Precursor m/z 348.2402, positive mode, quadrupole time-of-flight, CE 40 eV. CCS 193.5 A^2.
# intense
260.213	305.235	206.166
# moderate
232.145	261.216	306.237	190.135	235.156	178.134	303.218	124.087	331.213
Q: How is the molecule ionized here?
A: [M+H]+
Q: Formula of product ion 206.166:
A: C12H20N3+
Q: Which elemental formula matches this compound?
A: C18H29N5O2
Q: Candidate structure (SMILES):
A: CCCC(NC(N)=O)C(=O)Nc1cnc(N2CCCCC2C)c(C)c1
